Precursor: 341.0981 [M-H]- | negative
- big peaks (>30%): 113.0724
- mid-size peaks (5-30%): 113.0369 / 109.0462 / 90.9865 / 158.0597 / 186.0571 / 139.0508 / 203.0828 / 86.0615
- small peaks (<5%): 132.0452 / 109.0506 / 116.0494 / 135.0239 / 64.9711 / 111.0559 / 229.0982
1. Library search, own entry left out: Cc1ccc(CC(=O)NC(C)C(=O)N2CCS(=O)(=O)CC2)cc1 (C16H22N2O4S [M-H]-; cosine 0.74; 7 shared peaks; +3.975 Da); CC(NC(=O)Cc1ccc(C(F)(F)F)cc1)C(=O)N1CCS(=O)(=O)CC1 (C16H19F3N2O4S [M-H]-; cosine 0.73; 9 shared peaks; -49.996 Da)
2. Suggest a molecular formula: C15H19FN2O4S
3. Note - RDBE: 7
4. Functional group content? amide; sulfone; benzene ring; aryl fluoride
5. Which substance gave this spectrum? N-[1-(1,1-dioxo-1lambda6-thiomorpholin-4-yl)-1-oxopropan-2-yl]-2-(2-fluorophenyl)acetamide
6. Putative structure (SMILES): C(C)(NC(=O)Cc1ccccc1F)C(=O)N1CCS(=O)(=O)CC1
7. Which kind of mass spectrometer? Bruker timsTOF Pro 2
8. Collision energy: 40 eV
9. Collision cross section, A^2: 173.1
